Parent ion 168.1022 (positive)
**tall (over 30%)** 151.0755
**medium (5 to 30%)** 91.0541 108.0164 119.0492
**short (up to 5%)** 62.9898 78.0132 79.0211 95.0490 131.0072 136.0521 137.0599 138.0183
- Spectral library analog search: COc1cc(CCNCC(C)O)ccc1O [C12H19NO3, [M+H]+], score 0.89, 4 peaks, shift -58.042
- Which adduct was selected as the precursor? [M+H]+
- Neutral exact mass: 167.0946
- Formula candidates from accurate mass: C9H13NO2 (+1.8 ppm)
- What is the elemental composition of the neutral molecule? C9H13NO2
- Which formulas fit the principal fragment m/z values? 151.0755 C9H11O2+, 119.0492 C8H7O+, 91.0541 C7H7+
- Name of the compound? 4-(2-Aminoethyl)-2-methoxyphenol
- Inferred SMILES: COc1cc(CCN)ccc1O
- Dominant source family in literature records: Cactaceae
- MS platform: Orbitrap ID-X
- CE: 20% (normalized)
